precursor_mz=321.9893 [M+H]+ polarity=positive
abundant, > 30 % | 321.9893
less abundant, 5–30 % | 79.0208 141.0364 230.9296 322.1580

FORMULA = C14H12BrNOS
SMILES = S=c1nc(-c2ccc(Br)cc2)oc2c1CCCC2
INSTRUMENT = Orbitrap ID-X
COLLISION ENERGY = 15% (normalized)
